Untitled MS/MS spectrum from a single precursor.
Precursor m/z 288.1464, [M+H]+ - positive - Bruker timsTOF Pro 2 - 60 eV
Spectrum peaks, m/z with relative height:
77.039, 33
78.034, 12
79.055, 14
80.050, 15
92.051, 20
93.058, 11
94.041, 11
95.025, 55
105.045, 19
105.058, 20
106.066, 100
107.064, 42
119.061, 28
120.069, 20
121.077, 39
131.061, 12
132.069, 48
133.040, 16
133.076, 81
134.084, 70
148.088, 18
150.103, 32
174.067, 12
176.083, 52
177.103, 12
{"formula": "C14H17N5O2", "smiles": "O=C(NCc1ccc(N2CCOCC2)nc1)c1cc[nH]n1", "name": "N-{[6-(morpholin-4-yl)pyridin-3-yl]methyl}-1H-pyrazole-3-carboxamide"}
